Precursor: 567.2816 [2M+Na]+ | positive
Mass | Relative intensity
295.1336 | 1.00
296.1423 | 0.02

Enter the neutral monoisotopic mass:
272.1449
What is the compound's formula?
C12H18F2N4O
What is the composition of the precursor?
C24H36F4N8NaO2+
Rings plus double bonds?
5
Which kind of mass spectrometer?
Bruker timsTOF Pro 2
Which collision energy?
stepped 20/40/60 eV
CCS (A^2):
235.8
